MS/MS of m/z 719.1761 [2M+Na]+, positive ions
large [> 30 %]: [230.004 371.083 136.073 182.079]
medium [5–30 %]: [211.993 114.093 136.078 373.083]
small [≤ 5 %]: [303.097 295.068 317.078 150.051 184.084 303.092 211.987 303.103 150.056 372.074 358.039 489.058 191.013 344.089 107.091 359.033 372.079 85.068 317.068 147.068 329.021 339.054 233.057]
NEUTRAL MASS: 348.0933
FORMULA: C14H15F3N2O5
SMILES: COCC1(C(=O)O)CCCN1C(=O)c1ccc(C(F)(F)F)[nH]c1=O
INSTRUMENT: Bruker timsTOF Pro 2
COLLISION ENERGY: 60 eV
CCS: 252.3
